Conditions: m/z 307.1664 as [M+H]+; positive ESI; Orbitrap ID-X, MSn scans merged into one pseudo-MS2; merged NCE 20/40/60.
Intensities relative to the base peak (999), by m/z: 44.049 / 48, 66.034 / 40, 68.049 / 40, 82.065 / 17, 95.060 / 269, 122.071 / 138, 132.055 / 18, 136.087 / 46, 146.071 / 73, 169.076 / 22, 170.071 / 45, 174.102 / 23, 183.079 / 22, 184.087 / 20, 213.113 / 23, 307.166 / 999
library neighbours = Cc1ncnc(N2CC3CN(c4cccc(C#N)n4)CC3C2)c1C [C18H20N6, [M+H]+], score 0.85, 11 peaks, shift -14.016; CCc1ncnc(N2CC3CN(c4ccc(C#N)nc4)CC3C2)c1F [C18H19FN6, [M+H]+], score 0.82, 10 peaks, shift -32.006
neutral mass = 306.1593
candidate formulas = C17H18N6 (-0.6 ppm), C9H22N8O2S (+1.6 ppm), C16H28ClFS (+2.3 ppm), C14H27FN2S2 (-2.8 ppm), C14H24F2N2OS (+4.5 ppm); 12 CHNOPSFCl formulas within 5 ppm
formula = C17H18N6
rdbe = 12
smiles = Cc1cncnc1N1CC2CN(c3cccnc3C#N)CC2C1
